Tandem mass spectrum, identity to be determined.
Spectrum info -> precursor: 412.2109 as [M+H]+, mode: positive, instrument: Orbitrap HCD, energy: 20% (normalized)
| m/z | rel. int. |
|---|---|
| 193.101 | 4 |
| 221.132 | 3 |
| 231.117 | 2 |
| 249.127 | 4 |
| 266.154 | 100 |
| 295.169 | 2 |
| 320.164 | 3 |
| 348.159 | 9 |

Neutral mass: 411.2046. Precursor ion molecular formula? C24H30NO5+. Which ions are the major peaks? 348.159 C22H22NO3+, 266.154 C18H20NO+, 249.127 C18H17O+, 221.132 C17H17+, 193.101 C15H13+. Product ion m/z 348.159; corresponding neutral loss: C2H8O2. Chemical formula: C24H29NO5. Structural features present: carboxylic acid, ester, amide, benzene ring. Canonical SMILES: CCOC(=O)C(C)CC(Cc1ccc(-c2ccccc2)cc1)NC(=O)CCC(=O)O. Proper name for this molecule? Sacubitril.
